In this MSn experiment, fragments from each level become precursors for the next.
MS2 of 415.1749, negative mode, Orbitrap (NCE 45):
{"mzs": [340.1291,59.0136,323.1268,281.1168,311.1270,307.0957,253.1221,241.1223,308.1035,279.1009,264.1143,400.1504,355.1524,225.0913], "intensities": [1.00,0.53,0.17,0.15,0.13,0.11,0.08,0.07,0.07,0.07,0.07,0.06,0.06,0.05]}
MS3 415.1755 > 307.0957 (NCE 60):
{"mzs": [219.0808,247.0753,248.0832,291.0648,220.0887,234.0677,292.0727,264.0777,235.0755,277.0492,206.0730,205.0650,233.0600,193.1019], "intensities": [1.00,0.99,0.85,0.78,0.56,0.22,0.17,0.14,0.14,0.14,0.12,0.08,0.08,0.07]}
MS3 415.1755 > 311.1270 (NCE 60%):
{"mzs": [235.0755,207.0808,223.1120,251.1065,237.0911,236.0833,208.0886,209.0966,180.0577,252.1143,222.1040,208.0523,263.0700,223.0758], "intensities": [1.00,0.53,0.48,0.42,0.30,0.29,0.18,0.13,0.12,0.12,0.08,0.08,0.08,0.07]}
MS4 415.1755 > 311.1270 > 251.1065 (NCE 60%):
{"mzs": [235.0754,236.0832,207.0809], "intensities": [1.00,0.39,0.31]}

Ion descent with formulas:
C23H27O7- -(C4H12O3)-> C19H15O4-
C23H27O7- -(C4H8O3)-> C19H19O4- -(C2H4O2)-> C17H15O2-
{"adduct": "[M-H]-", "formula": "C23H28O7", "class": "Lipids and lipid-like molecules / Steroids and steroid derivatives", "np_class": "Terpenoids > Diterpenoids", "smiles": "COC(=O)C1(C)C(=O)C=CC2(C)c3c(O)cc(C(C)C)cc3C(O)C(OC(C)=O)C12", "reported_from": "Leonurus sibiricus, Chaiturus marrubiastrum"}
